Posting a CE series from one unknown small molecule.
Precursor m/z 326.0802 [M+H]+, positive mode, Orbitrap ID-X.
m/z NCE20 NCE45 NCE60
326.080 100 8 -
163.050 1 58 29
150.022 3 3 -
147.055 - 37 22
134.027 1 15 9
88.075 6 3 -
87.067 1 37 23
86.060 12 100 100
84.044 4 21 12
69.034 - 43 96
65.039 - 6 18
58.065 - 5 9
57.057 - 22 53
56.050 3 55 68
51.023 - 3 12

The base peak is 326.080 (C13H16N3O5S+) when the collision energy is low and 86.060 (C4H8NO+) when it is high.
fragments: 163.050 C8H7N2O2+, 147.055 C8H7N2O+, 134.027 C4H8NO2S+, 87.067 C4H9NO+, 86.060 C4H8NO+, 84.044 C4H6NO+, 69.034 C4H5O+, 57.057 C3H7N+
formula: C13H15N3O5S
smiles: O=S(=O)(c1ccc(-c2nnc(C3CC3)o2)o1)N1CCOCC1
name: 4-{[5-(5-CYCLOPROPYL-1,3,4-OXADIAZOL-2-YL)FURAN-2-YL]SULFONYL}MORPHOLINE
